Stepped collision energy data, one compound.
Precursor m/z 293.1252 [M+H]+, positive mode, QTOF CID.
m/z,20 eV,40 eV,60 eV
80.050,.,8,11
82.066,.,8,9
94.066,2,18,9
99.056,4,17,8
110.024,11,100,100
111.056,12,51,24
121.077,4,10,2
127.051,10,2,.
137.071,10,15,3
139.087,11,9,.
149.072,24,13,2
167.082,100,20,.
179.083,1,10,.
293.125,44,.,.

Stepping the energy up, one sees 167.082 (C8H11N2O2+) lose its lead to 110.024 (C5H4NO2+).
Peak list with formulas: 179.083 C9H11N2O2+; 167.082 C8H11N2O2+; 149.072 C8H9N2O+; 139.087 C7H11N2O+; 137.071 C7H9N2O+; 121.077 C7H9N2+; 111.056 C5H7N2O+; 110.024 C5H4NO2+. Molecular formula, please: C13H16N4O4. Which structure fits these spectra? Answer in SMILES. Cc1cc(C(=O)NC2COCC2Oc2cnn(C)c2)no1.
